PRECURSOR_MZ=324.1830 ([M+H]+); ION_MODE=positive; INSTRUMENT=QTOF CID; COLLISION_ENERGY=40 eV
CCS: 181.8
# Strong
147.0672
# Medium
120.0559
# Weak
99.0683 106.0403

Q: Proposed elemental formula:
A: C18H21N5O
Q: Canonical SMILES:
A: CN(CC1OCCN(C)C1c1ccccc1)c1cnc(C#N)cn1
